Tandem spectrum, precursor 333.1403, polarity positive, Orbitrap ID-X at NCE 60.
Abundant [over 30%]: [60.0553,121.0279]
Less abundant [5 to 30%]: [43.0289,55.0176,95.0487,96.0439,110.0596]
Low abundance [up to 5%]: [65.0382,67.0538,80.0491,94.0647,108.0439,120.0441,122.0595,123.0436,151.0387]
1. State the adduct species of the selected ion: [M+H]+
2. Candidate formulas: C23H21Cl (-0.5 ppm), C12H20N4O7 (-0.5 ppm), C13H21FN4O3S (+3.6 ppm), C9H20N10S2 (+4.9 ppm); 33 CHNOPSFCl formulas within 5 ppm
3. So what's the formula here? C12H20N4O7
4. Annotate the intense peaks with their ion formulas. 96.0439 C5H6NO+; 60.0553 CH6N3+; 43.0289 CH3N2+
5. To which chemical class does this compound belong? Carboxylic acids and derivatives / Carboxylic acid derivatives
6. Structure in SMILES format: OC(=O)C1=CC(N=C(N)N)C(NC(C)=O)C(C(O)C(O)CO)O1
7. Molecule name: Zanamivir
